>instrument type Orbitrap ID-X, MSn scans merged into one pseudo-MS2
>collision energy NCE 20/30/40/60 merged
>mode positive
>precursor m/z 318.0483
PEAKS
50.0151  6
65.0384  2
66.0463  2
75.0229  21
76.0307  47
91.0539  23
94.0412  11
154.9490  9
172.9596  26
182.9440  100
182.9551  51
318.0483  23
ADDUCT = [M+H]+
FORMULA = C16H16BrNO
SMILES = O=C(NCCCc1ccccc1)c1ccc(Br)cc1
